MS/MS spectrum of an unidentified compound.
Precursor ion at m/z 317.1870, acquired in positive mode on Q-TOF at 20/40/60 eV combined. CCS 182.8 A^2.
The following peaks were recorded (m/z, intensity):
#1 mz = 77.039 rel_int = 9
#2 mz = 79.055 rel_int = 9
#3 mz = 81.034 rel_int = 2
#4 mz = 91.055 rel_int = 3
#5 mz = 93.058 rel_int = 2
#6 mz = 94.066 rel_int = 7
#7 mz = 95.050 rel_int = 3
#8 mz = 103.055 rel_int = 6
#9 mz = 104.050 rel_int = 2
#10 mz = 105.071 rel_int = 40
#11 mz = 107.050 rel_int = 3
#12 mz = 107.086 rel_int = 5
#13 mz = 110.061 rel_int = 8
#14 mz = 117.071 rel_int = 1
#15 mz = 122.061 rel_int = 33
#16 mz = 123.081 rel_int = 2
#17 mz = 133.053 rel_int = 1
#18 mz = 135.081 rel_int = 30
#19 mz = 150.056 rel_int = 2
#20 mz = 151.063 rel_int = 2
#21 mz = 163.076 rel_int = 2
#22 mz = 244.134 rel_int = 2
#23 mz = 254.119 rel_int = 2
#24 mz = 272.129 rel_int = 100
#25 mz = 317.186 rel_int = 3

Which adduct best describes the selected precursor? [M+H]+. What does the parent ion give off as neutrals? C2H7N (dimethylamine or ethylamine) to 272.129. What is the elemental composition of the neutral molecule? C18H24N2O3. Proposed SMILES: Cc1cc(C)cc(OCC(=O)NCC(c2ccco2)N(C)C)c1.
